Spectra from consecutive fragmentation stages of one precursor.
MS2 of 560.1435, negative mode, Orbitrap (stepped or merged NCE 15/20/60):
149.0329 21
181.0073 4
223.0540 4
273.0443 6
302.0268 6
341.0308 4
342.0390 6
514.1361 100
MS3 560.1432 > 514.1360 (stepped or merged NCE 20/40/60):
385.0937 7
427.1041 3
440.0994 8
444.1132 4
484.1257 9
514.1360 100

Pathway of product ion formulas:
C22H25F3N5O7S- -(CH2O2)-> C21H23F3N5O5S-
Q: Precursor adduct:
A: [M+HCOO]-
Q: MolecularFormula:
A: C21H24F3N5O5S
Q: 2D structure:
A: Cc1[nH]nc(C(F)(F)F)c1Cc1sc2c(c1C(=O)N1CC(C)(O)CO1)c(=O)n(C)c(=O)n2C(C)C
